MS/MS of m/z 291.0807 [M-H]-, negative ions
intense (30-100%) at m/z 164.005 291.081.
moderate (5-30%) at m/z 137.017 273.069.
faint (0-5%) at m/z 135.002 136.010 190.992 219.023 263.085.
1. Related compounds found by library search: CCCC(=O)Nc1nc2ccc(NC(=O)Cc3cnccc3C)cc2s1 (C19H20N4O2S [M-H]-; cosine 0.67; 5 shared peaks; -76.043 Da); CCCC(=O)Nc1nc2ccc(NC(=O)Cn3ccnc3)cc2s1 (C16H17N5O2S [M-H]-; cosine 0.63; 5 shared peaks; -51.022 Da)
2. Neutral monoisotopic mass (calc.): 292.0882
3. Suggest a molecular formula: C14H16N2O3S
4. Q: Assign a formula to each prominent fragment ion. 273.069 C14H13N2O2S-; 219.023 C10H7N2O2S-; 164.005 C7H4N2OS-; 137.017 C6H5N2S-; 136.010 C6H4N2S-
5. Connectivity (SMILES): O=C(Nc1ccc2[nH]c(=O)sc2c1)C1CCC(O)CC1
6. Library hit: 4-hydroxy-N-(2-oxo-2,3-dihydro-1,3-benzothiazol-6-yl)cyclohexane-1-carboxamide
7. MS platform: Bruker timsTOF Pro 2
8. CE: 40 eV
9. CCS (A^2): 182.3
